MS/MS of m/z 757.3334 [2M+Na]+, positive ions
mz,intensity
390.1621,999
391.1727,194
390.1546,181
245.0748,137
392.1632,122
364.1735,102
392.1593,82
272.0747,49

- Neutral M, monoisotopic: 367.1718
- Chemical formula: C21H25N3OS
- For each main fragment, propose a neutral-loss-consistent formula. 390.1621 C21H25N3NaOS+; 245.0748 C13H13N2OS+
- Structure, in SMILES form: CC(CCc1ccccc1)NC(=O)CSC(C)c1nc2ccccc2[nH]1
- Can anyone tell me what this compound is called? 2-{[1-(1H-1,3-benzodiazol-2-yl)ethyl]sulfanyl}-N-(4-phenylbutan-2-yl)acetamide
- MS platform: Bruker timsTOF Pro 2
- Which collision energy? stepped 20/40/60 eV
- CCS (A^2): 269.9
